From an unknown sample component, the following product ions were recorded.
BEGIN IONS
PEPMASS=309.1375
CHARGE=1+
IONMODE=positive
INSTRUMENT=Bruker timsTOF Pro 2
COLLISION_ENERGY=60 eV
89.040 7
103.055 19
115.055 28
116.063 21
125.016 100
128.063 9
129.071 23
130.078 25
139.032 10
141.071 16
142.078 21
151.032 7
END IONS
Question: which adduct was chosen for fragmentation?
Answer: [M+H]+
Question: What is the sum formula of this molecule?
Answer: C16H21ClN2O2
Question: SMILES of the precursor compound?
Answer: NC1CCN(C(=O)C2(c3ccccc3Cl)CCOCC2)C1
